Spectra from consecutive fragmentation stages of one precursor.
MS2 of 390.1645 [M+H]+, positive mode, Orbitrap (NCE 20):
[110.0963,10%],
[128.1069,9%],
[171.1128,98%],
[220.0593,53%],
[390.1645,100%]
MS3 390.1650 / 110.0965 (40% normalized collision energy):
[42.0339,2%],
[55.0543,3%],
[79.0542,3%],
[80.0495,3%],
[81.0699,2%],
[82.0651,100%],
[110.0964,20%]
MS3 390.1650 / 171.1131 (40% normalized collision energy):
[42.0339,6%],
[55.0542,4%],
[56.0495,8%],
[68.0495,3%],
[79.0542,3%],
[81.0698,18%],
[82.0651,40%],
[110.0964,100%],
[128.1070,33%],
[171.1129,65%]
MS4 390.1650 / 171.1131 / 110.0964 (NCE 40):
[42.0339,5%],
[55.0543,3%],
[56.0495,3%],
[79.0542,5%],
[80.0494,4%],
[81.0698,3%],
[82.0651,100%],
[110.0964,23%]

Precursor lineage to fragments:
C20H25FN3O2S+, minus C13H13FN2O2S gives C7H12N+
C20H25FN3O2S+, minus C12H10FNS gives C8H15N2O2+, minus CH3NO2 gives C7H12N+
FORMULA	C20H24FN3O2S
SMILES	C1CC2CCN1CC2OC(=O)NC(C)(C)c1csc(-c2ccc(F)cc2)n1
NAME	Ibiglustat
